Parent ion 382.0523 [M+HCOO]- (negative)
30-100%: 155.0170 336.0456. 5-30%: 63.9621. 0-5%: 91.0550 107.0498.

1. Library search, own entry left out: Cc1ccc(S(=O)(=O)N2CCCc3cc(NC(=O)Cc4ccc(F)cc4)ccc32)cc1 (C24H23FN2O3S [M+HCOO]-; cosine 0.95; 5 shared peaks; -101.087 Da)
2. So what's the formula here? C16H16ClNO3S
3. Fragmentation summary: 336.0456 C16H15ClNO3S-, 155.0170 C7H7O2S-, 91.0550 C7H7-, 63.9621 O2S-
4. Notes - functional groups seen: amide, sulfone, benzene ring, aryl chloride
5. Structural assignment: Cc1ccc(S(=O)(=O)CCC(=O)Nc2ccc(Cl)cc2)cc1
6. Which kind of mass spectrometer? Orbitrap ID-X, MSn scans merged into one pseudo-MS2
7. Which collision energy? NCE 15/20/40/60 merged
